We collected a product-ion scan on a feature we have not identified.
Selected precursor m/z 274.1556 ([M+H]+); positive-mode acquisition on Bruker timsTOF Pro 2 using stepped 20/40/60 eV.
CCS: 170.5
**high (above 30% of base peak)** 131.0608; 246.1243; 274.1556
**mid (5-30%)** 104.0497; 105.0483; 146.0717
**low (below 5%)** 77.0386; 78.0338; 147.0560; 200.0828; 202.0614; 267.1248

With [M+H]+ as the ion type, we get M = 274.1556 - 1.0073 = 273.1483.
Note: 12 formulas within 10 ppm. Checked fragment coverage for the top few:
C7H21ClFN7O +1.1 ppm, 32%
C15H19N3O2 +2.2 ppm, 96%
C12H23ClF3N +4.4 ppm, 31%
We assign C15H19N3O2, which fits the MS/MS peaks best (+2.2 ppm; RDBE = 8).
Product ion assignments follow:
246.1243 C13H16N3O2+, loss of ethylene (C2H4)
147.0560 C8H7N2O+, loss of C7H13NO
146.0717 C8H8N3+, loss of C7H12O2
131.0608 C8H7N2+, loss of C7H13NO2
104.0497 C7H6N+, loss of C8H14N2O2
Structural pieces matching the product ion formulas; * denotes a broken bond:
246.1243 *C(OC)c1nc(C2(c3ccncc3)CCC2)no1
Formula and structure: C15H19N3O2; CCC(OC)c1nc(C2(c3ccncc3)CCC2)no1
